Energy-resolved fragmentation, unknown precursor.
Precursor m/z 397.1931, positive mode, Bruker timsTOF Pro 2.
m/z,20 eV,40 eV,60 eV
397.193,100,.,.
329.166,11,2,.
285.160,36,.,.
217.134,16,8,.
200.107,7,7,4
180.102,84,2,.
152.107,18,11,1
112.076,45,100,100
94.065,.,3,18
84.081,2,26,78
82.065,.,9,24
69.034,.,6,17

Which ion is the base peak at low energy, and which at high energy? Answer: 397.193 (C23H26FN2O3+) and 112.076 (C6H10NO+), respectively.
Adduct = [M+H]+
Fragments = 329.166 C19H22FN2O2+; 285.160 C17H21N2O2+; 217.134 C13H17N2O+; 152.107 C9H14NO+; 112.076 C6H10NO+; 94.065 C6H8N+; 84.081 C5H10N+; 82.065 C5H8N+
Formula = C23H25FN2O3
Smiles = O=C(Nc1cccc(COc2cccc(F)c2)c1)C1CCN(C(=O)C2CC2)CC1
